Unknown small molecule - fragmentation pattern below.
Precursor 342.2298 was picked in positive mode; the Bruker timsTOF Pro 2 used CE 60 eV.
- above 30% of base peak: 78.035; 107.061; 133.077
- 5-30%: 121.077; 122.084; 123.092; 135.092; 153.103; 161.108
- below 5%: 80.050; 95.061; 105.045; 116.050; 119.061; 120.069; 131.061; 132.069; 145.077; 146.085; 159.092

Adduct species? [M+H]+
Empirical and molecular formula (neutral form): C19H27N5O
SMILES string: Cn1ccnc1C1OCCC1CNC1CCN(c2ccccn2)CC1
